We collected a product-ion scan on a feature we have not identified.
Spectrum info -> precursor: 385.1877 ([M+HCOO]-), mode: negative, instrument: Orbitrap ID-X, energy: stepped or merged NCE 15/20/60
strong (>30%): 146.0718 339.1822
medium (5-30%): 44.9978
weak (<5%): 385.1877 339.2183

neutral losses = CH2O2 (formic acid from the adduct) to 339.1822
formula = C19H24N4O2
smiles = Cc1cc(NC(=O)NC2C3CCOC3C23CCCC3)cn2ccnc12
